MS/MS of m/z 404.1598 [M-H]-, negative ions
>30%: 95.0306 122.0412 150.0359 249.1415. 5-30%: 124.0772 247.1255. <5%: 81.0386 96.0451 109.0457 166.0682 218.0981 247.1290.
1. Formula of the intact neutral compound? C21H22F3N3O2
2. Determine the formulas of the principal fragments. 247.1255 C14H16FN2O-, 150.0359 C8H5FNO-, 124.0772 C7H10NO-, 122.0412 C7H5FN-, 95.0306 C6H4F-
3. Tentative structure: O=C(CC1CCCN(C(=O)Nc2ccc(F)c(F)c2)C1)NCc1ccc(F)cc1
4. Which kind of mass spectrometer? Bruker timsTOF Pro 2
5. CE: 60 eV
6. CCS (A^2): 193.2
